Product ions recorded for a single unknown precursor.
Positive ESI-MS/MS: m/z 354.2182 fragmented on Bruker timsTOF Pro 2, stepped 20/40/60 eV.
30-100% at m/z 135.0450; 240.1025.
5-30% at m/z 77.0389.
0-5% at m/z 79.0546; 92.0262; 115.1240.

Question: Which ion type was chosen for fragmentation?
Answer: [M+H]+
Question: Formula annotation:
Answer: C21H27N3O2
Question: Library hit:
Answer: N-{4-[(4-ethylpiperazin-1-yl)methyl]phenyl}-2-methoxybenzamide
Question: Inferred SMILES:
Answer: CCN1CCN(Cc2ccc(NC(=O)c3ccccc3OC)cc2)CC1
